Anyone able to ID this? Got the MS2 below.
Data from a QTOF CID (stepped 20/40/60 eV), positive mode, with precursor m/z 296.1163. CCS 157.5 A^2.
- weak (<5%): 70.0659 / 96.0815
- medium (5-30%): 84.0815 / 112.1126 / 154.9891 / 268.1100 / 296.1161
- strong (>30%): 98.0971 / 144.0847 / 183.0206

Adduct [M+H]+ -> M = 296.1163 - 1.0073 = 295.1090 Da
Formula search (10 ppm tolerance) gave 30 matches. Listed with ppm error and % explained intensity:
C11H21NO6S +0.2 ppm, 95%
C9H19Cl2N7 +3.8 ppm, 79%
C10H16F3N5S +4.0 ppm, 100%
C10H16F3N5S explains the most fragment signal, so it is taken as the formula (+4.0 ppm, 4 rings plus double bonds).
Going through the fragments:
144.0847 C7H14NS+, loss of C3H3F3N4
112.1126 C7H14N+, loss of C3H3F3N4S
98.0971 C6H12N+, loss of C4H5F3N4S
84.0815 C5H10N+, loss of C5H7F3N4S; tetrahydropyridinium (piperidine type)
Confirmed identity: 1-(2-{[1-(2,2,2-trifluoroethyl)-1H-1,2,3,4-tetrazol-5-yl]sulfanyl}ethyl)piperidine, C10H16F3N5S, FC(F)(F)Cn1nnnc1SCCN1CCCCC1
